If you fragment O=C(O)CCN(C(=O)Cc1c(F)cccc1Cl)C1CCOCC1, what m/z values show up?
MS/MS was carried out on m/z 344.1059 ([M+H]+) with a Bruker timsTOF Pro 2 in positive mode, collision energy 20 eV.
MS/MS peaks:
Intense (over 30%):
242.039 [C11H10ClFNO2+] / 174.113 [C8H16NO3+] / 260.049 [C11H12ClFNO3+] / 326.096 [C16H18ClFNO3+] / 344.106 [C16H20ClFNO4+]
Moderate (5 to 30%):
114.092 [C6H12NO+] / 143.006 [C7H5ClF+] / 284.085 [C14H16ClFNO2+]
